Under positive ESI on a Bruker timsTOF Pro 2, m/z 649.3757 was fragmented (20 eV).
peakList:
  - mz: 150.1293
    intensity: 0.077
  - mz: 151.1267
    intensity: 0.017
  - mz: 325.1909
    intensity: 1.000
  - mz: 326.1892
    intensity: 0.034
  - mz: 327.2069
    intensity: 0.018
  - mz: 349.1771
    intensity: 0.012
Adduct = [2M+H]+
Formula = C20H24N2O2
Fragments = 325.1909 C20H25N2O2+; 150.1293 C10H16N+
Smiles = Cc1cccc(C(=O)NCC(=O)NC(C)CCc2ccccc2)c1
